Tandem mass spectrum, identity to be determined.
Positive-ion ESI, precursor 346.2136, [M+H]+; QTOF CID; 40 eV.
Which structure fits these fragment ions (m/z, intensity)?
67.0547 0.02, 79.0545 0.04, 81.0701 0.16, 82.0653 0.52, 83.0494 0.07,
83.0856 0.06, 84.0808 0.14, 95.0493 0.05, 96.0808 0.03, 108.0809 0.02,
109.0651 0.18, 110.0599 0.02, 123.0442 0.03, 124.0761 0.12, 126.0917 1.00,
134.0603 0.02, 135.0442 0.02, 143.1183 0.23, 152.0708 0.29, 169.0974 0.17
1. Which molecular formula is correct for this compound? C19H27N3O3
2. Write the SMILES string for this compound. NC(=O)CC1CCN(C(=O)NC2CCCC2Oc2ccccc2)CC1
